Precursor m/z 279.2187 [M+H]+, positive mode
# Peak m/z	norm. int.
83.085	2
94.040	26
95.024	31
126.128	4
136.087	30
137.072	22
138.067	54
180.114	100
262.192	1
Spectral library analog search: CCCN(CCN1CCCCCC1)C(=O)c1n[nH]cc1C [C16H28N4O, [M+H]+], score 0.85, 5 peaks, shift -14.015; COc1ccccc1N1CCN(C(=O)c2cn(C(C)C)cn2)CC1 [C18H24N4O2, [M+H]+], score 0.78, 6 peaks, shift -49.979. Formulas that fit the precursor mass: C12H27FN4O2 (-1.4 ppm), C15H26N4O (+2.7 ppm), C13H31N2O2P (-3.2 ppm), C14H31ClN2O (-3.8 ppm), C14H30O5 (+7.5 ppm); 7 CHNOPSFCl formulas within 10 ppm. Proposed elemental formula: C15H26N4O. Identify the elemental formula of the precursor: C15H27N4O+. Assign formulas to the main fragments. 180.114 C9H14N3O+, 138.067 C6H8N3O+, 95.024 C4H3N2O+. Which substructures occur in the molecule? amide, tertiary amine, pyrrolidine, pyrazole. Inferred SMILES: CC(C)n1ccc(C(=O)NCCN2CCCC2(C)C)n1. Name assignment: N-[2-(2,2-dimethylpyrrolidin-1-yl)ethyl]-1-(propan-2-yl)-1H-pyrazole-3-carboxamide. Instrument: Bruker timsTOF Pro 2. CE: 40 eV. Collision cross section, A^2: 171.2.
